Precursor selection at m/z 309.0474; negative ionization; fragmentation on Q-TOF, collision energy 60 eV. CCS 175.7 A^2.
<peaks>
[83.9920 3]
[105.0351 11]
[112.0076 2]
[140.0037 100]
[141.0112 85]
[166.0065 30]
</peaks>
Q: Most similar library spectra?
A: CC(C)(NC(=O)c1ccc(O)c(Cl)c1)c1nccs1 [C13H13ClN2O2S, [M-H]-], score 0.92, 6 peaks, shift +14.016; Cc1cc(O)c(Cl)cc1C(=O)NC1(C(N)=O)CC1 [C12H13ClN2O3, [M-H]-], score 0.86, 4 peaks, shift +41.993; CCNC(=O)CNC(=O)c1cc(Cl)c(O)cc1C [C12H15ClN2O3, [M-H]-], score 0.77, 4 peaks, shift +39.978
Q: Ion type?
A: [M-H]-
Q: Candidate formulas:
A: C10H18Cl2F2O4 (-1.1 ppm), C14H15ClN2O2S (+1.3 ppm), C6H14Cl2F2N6O2 (+7.6 ppm); 82 CHNOPSFCl formulas within 10 ppm
Q: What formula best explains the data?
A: C14H15ClN2O2S
Q: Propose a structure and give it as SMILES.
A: c1cnc(C(C)(C)NC(=O)c2cc(Cl)c(O)cc2C)s1
Q: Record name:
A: 5-chloro-4-hydroxy-2-methyl-N-[2-(1,3-thiazol-2-yl)propan-2-yl]benzamide
